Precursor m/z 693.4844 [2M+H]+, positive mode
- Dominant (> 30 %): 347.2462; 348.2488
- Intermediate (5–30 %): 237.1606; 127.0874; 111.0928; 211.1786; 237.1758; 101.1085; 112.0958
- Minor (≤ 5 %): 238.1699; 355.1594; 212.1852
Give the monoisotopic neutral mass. 346.2369. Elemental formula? C19H30N4O2. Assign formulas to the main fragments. 237.1606 C13H21N2O2+, 127.0874 C6H11N2O+, 111.0928 C6H11N2+. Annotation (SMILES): c1ccn(CCNC(=O)NC2CCN(C(=O)C3CCCCC3)CC2)c1. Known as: 1-(1-cyclohexanecarbonylpiperidin-4-yl)-3-[2-(1H-pyrrol-1-yl)ethyl]urea. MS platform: Bruker timsTOF Pro 2. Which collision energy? 20/40/60 eV combined.
